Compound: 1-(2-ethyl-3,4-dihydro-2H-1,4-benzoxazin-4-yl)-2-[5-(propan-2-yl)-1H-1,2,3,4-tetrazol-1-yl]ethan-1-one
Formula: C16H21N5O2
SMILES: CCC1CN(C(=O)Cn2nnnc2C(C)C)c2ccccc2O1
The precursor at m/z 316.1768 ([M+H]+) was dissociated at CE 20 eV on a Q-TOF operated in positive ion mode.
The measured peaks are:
316.1772 100 C16H22N5O2+
273.1600 35
247.1199 6
218.1290 6
204.1023 26 C12H14NO2+
202.0864 5 C12H12NO2+
190.0866 8 C11H12NO2+
176.1074 8 C11H14NO+
165.0663 14
164.1076 6 C10H14NO+
162.0919 14 C10H12NO+
162.0554 29 C9H8NO2+
150.0553 25 C8H8NO2+
134.0605 5 C8H8NO+
122.0605 3 C7H8NO+
120.0449 3 C7H6NO+
CCS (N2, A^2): 178.4
